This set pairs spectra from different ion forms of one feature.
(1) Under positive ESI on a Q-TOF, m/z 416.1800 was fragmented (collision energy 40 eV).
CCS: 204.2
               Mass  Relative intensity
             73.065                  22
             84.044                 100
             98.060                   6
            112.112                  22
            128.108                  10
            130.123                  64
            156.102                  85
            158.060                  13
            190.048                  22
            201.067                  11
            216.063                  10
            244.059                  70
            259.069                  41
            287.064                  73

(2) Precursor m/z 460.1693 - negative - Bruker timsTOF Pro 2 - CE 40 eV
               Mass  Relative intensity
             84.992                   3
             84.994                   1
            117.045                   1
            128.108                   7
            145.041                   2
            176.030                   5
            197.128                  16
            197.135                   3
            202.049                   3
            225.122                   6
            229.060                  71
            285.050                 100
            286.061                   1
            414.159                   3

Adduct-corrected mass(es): 415.1727 from 416.1800 as [M+H]+; 415.1711 from 460.1693 as [M+HCOO]-.
1. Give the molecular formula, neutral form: C19H24F3N3O4
2. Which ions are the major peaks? from the [M+HCOO]- precursor, 285.050 C12H8F3N2O3-; 229.060 C10H8F3N2O-; 197.128 C10H17N2O2-; 128.108 C7H14NO-
3. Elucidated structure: C1CC(NC(=O)N2CC(C)OC(CC)C2)C(=O)N1c1cccc(OC(F)(F)F)c1
